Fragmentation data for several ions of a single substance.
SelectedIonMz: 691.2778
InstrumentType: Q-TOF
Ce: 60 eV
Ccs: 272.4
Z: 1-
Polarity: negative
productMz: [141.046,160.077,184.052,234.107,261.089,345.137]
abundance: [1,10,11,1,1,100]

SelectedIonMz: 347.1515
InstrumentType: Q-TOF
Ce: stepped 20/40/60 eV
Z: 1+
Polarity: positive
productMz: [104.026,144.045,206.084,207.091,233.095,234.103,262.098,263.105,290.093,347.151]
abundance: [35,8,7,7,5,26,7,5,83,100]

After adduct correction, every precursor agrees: 346.1425 from 691.2778 as [2M-H]-, 346.1442 from 347.1515 as [M+H]+.
formula: C20H18N4O2
fragments: from the [M+H]+ precursor, 290.093 C17H12N3O2+, 234.103 C15H12N3+, 207.091 C14H11N2+, 206.084 C14H10N2+, 144.045 C9H6NO+
smiles: O=C(Nc1cccc(-n2ccnc2)c1)c1ccc(C(=O)NC2CC2)cc1
